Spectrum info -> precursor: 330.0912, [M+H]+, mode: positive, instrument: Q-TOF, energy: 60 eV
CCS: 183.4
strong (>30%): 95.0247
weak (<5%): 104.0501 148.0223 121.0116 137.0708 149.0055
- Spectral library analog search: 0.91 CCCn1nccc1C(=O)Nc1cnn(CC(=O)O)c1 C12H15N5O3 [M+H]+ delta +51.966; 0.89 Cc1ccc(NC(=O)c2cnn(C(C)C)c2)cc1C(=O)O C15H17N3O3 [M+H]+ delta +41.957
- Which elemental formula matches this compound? C16H15N3O3S
- Connectivity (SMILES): CC(C)n1ccc(C(=O)Nc2ccc3sc(C(=O)O)cc3c2)n1
